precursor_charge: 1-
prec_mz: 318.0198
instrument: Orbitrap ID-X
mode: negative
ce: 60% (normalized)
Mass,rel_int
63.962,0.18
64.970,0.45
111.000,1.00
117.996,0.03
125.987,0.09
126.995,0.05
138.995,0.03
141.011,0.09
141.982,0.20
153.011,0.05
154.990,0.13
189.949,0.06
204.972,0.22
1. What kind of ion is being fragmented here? [M-H]-
2. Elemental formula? C12H14ClNO5S
3. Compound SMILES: C=CCN(CC(=O)O)S(=O)(=O)c1ccc(OC)c(Cl)c1
